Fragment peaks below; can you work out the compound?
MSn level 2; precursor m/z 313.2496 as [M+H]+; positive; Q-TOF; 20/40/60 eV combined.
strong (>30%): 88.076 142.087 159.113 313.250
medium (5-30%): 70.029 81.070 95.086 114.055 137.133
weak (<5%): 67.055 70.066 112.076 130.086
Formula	C17H32N2O3
Smiles	CC1CC(C)(C)CC(CO)(NCCC(=O)N2CCOCC2)C1
Name	3-{[1-(hydroxymethyl)-3,3,5-trimethylcyclohexyl]amino}-1-(morpholin-4-yl)propan-1-one
